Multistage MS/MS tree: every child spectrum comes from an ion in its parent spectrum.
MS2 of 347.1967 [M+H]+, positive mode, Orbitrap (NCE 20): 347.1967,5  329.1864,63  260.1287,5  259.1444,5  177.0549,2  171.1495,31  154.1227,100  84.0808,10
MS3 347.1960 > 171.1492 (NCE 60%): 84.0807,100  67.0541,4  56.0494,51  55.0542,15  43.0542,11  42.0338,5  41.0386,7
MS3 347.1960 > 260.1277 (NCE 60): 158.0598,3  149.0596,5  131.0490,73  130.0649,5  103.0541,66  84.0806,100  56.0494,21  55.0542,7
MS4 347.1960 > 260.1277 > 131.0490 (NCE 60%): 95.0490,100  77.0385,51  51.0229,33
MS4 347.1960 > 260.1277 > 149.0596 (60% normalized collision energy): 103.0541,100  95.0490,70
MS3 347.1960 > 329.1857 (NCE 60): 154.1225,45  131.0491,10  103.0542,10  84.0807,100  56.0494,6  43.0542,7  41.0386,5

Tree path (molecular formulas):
C19H27N2O4+ -(C10H8O3)-> C9H19N2O+
C19H27N2O4+ -(C4H9NO)-> C15H18NO3+ -(C6H11NO2)-> C9H7O+
C19H27N2O4+ -(C4H9NO)-> C15H18NO3+ -(C6H9NO)-> C9H9O2+
C19H27N2O4+ -(H2O)-> C19H25N2O3+
Formula: C19H26N2O4
Smiles: CC(C)C(=O)NC1CCCN(C(=O)CCc2ccccc2C(=O)O)C1
